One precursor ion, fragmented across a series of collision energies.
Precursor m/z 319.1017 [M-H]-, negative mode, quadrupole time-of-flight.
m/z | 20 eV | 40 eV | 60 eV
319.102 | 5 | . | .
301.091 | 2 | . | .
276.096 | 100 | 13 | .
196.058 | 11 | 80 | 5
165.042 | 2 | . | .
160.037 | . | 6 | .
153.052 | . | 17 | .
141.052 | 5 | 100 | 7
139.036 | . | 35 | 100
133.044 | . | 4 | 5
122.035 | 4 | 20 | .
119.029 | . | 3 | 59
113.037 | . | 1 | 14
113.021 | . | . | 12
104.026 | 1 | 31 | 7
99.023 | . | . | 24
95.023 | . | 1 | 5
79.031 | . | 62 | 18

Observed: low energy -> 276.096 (C14H12F2N3O-) base peak; high energy -> 139.036 (C8H5F2-) base peak.
1. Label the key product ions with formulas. 276.096 C14H12F2N3O-, 196.058 C10H8F2NO-, 153.052 C9H7F2-, 141.052 C8H7F2-, 139.036 C8H5F2-, 122.035 C5H4N3O-, 119.029 C8H4F-, 113.021 C6H3F2-
2. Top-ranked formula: C15H14F2N4O2
3. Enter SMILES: CC(CNC(=O)c1nccnc1C(N)=O)c1ccc(F)c(F)c1
4. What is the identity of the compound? N2-[2-(3,4-difluorophenyl)propyl]pyrazine-2,3-dicarboxamide
